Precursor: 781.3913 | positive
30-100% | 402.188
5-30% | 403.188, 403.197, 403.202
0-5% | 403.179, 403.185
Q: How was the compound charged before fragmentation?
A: [2M+Na]+
Q: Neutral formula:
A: C21H25N5O2
Q: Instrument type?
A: Bruker timsTOF Pro 2
Q: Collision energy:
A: 60 eV
Q: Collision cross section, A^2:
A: 281.1
